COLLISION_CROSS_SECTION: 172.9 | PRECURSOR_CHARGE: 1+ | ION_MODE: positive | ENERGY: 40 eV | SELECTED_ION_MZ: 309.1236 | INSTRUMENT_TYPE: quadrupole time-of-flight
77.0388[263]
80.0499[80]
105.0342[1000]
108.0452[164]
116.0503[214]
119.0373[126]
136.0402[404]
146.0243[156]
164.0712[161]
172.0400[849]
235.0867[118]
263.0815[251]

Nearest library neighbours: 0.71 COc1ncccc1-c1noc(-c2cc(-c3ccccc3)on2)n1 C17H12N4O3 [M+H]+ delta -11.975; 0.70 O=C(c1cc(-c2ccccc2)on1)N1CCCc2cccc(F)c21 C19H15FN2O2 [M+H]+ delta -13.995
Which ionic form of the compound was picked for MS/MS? [M+H]+
Which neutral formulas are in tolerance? C10H18ClFN6O2 (-0.2 ppm), C18H16N2O3 (+0.8 ppm), C13H17ClN6O (+3.5 ppm); 43 CHNOPSFCl formulas within 10 ppm
Anyone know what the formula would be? C18H16N2O3
Peak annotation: 263.0815 C16H11N2O2+, 172.0400 C10H6NO2+, 136.0402 C7H6NO2+, 105.0342 C7H5O+, 77.0388 C6H5+
Identify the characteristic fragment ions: 77.0388 = phenyl
Key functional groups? amide, benzene ring
Enter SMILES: CCOc1ccccc1NC(=O)c1cc(-c2ccccc2)on1
